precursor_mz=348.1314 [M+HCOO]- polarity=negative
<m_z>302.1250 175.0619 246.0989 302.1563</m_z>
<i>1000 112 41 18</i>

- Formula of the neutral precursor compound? C14H17N5O3
- Peak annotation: 302.1250 C14H16N5O3-; 246.0989 C11H12N5O2-; 175.0619 C8H7N4O-
- Give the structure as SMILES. CCC(=O)NC(C)C(=O)Nc1cccc(-c2n[nH]c(=O)[nH]2)c1
- MS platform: Orbitrap ID-X
- CE: 20% (normalized)
